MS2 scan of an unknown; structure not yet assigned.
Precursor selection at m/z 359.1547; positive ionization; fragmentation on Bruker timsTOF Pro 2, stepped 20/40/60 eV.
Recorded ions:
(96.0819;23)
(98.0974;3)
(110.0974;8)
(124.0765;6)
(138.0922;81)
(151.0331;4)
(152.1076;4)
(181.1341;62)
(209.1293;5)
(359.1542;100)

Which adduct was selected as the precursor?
[M+H]+
Determine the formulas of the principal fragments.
181.1341 C10H17N2O+, 138.0922 C8H12NO+, 124.0765 C7H10NO+, 110.0974 C7H12N+, 96.0819 C6H10N+
Peak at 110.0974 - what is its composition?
C7H12N+
Q: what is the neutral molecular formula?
C18H22N4O2S
Calc. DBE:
10
Structure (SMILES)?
C1(=O)CCCN1C1CCN(CC(=O)Nc2nc3ccccc3s2)CC1
